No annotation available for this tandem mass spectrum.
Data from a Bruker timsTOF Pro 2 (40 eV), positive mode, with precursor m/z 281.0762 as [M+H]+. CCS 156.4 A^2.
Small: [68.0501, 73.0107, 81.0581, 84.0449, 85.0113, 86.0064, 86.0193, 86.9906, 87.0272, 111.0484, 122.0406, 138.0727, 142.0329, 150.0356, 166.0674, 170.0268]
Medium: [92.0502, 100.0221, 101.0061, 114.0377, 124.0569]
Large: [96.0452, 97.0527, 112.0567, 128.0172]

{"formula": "C13H13FN2O2S", "smiles": "Cc1cc(CSCC(=O)Nc2ccccc2F)on1"}
